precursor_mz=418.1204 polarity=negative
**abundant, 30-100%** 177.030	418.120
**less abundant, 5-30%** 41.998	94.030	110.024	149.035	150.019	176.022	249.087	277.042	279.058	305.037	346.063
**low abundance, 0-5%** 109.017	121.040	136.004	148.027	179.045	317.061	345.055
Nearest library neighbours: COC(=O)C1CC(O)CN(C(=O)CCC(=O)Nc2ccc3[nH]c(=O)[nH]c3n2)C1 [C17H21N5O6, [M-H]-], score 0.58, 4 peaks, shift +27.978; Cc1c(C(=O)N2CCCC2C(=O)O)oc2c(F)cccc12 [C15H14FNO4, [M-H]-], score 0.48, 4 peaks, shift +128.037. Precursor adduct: [M-H]-. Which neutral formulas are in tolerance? C11H18F5N9OS (+0.4 ppm), C17H29Cl2F2NO2S (+3.0 ppm), C20H19F2N3O5 (-3.8 ppm); 97 CHNOPSFCl formulas within 5 ppm. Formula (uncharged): C20H19F2N3O5. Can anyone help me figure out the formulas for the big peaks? 249.087 C12H13N2O4-, 177.030 C8H5N2O3-, 41.998 CNO-. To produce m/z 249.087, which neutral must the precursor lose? C8H5F2NO. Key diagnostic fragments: 41.998 = cyanate. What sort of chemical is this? Organoheterocyclic compounds > Pyridines and derivatives > Pyridinecarboxylic acids and derivatives. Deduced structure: CC1CCOC2Cn3cc(C(=O)NCc4ccc(F)cc4F)c(=O)c(O)c3C(=O)N12. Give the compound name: Dolutegravir. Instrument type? Orbitrap ID-X, MSn scans merged into one pseudo-MS2. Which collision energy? NCE 20/40/45/60 merged.
